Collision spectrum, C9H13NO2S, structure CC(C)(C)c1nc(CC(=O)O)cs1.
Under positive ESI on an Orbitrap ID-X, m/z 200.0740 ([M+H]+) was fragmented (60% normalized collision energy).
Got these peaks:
ABUNDANT (over 30%)	57.0697 [C4H9+] 70.9947 98.0058 [C4H4NS+] 116.0164 [C4H6NOS+]
LESS ABUNDANT (5 to 30%)	44.9792 112.0215 154.0687 [C8H12NS+]
LOW ABUNDANCE (up to 5%)	41.0385 [C3H5+]
